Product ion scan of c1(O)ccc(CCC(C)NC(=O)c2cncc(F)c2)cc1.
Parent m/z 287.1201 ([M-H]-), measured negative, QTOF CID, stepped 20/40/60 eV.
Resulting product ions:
STRONG: 96.026; 190.088; 287.121
MEDIUM: 76.020; 119.051
WEAK: 121.067
